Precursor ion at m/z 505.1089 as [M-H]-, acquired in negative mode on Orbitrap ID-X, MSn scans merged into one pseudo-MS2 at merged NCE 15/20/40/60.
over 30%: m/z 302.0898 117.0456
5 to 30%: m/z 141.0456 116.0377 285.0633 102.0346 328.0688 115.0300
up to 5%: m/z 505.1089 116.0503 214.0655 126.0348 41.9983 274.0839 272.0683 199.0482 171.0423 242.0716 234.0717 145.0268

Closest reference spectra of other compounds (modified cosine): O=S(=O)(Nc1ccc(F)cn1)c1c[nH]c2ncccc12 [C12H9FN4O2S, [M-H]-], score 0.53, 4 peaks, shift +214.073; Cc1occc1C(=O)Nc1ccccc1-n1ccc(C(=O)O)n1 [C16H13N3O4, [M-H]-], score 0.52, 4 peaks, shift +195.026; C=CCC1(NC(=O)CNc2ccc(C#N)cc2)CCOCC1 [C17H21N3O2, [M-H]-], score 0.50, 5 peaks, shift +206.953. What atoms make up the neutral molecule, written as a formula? C24H16F6N4O2. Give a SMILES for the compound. C(#N)c1ccc(CC(=NNC(=O)Nc2ccc(OC(F)(F)F)cc2)c2cccc(C(F)(F)F)c2)cc1. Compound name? Metaflumizone.
